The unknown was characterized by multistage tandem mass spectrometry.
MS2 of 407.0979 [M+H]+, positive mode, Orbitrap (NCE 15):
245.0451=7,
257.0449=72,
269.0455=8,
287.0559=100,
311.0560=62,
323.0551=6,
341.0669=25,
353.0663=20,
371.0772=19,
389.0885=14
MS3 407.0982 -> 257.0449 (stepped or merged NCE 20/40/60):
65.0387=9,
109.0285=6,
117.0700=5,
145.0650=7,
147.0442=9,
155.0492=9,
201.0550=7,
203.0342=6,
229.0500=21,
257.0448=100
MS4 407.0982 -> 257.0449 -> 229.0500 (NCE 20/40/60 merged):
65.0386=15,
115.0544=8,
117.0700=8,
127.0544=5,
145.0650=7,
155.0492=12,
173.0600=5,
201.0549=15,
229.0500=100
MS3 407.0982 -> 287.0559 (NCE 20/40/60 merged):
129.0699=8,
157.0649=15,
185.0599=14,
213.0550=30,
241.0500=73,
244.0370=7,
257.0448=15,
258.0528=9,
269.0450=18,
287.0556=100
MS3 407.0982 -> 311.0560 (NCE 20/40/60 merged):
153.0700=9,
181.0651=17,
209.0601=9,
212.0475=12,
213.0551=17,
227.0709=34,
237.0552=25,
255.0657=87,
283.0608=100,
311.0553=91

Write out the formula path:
C19H19O10+ -(C5H10O5)-> C14H9O5+ -(CO)-> C13H9O4+
C19H19O10+ -(C4H8O4)-> C15H11O6+
C19H19O10+ -(C2H8O4)-> C17H11O6+
FORMULA: C19H18O10
SMILES: O=c1c2cc(O)ccc2oc2c(C3OC(CO)C(O)C(O)C3O)c(O)cc(O)c12
NAME: Lancerin
REPORTED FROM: Polygala tenuifolia, Polygala caudata, Tripterospermum lanceolatum, among others
